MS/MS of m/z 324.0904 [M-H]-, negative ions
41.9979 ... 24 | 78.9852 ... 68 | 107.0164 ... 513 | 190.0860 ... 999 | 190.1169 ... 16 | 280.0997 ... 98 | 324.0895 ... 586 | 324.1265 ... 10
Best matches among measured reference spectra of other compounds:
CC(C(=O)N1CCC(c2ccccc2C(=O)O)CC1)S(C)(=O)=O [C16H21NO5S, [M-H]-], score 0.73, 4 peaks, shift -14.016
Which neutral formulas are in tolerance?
C10H20ClN5O3S (+0.4 ppm), C15H19NO5S (-2.2 ppm), C13H16ClF4N3 (+2.4 ppm); 25 CHNOPSFCl formulas within 5 ppm
Composition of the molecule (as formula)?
C15H19NO5S
Annotated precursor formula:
C15H18NO5S-
Diagnostic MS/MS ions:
41.9979 = cyanate
Count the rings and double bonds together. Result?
7
SMILES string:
c1ccc(C2CN(C(=O)C(C)S(C)(=O)=O)CC2C(=O)O)cc1
Which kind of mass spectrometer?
Orbitrap ID-X
Which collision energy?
20% (normalized)
